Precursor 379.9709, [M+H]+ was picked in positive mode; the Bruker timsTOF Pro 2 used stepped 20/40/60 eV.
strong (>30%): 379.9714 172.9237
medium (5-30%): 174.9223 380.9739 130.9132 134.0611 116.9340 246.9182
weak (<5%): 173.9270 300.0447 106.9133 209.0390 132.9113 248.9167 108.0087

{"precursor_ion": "C14H11BrN3O3S+", "fragments": "300.0447 C14H10N3O3S+; 172.9237 C5H2BrO2+; 116.9340 C3H2Br+", "neutral_losses": "BrH (hydrogen bromide) to 300.0447", "formula": "C14H10BrN3O3S", "rdbe": "11", "smiles": "COc1ccc(-c2nsc(NC(=O)c3ccoc3Br)n2)cc1"}
